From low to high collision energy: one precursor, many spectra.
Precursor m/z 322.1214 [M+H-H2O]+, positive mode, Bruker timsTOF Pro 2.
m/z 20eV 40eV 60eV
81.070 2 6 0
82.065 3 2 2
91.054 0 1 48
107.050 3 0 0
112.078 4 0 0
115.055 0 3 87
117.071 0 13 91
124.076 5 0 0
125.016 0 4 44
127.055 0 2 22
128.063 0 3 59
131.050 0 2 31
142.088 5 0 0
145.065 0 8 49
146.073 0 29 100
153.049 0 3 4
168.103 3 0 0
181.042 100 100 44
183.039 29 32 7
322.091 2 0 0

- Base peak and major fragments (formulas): 181.042 C10H10ClO+; 145.065 C10H9O+; 131.050 C9H7O+; 128.063 C10H8+; 127.055 C10H7+; 125.016 C7H6Cl+; 117.071 C9H9+; 115.055 C9H7+
- Neutral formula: C17H22ClNO4
- Proposed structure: CC(NC(=O)CC1(O)CCOCC1)c1cc(Cl)cc2c1OCC2
